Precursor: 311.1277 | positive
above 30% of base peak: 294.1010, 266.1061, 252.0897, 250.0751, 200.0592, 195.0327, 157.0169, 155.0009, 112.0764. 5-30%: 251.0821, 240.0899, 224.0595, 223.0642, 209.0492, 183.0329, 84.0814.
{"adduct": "[M+H]+", "neutral_mass": "310.1197", "formula": "C14H19ClN4O2", "fragments": "294.1010 C14H17ClN3O2+; 266.1061 C13H17ClN3O+; 252.0897 C12H15ClN3O+; 200.0592 C8H11ClN3O+; 195.0327 C9H8ClN2O+; 157.0169 C6H6ClN2O+; 155.0009 C6H4ClN2O+; 112.0764 C6H10NO+", "diagnostic_ions": "84.0814 = tetrahydropyridinium (piperidine type)", "smiles": "CC1NC(=O)CCC1Nc1ncc(C(=O)N(C)C)cc1Cl", "instrument": "Bruker timsTOF Pro 2", "collision_energy": "40 eV", "ccs": "176.8"}
